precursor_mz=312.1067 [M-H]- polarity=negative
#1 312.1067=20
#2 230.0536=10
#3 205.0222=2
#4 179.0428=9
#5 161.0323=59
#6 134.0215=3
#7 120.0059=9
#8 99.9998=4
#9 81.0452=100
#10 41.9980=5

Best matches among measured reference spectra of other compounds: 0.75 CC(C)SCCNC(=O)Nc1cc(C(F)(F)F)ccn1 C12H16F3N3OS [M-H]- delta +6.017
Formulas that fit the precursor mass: C10H21ClFN5OS (+0.1 ppm), C13H22F3NS2 (-1.9 ppm), C13H14F3N5O (-3.4 ppm), C13H20ClN5S (+3.8 ppm); 17 CHNOPSFCl formulas within 5 ppm
Molecular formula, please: C13H14F3N5O
Exercise: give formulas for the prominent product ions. 161.0323 C6H4F3N2-; 81.0452 C4H5N2-; 41.9980 CNO-
Calc. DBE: 8
What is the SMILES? Cc1nc(C(=O)NCCn2ccnc2C)cc(C(F)(F)F)n1
Which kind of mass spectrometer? Orbitrap ID-X
Energy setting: 30% (normalized)
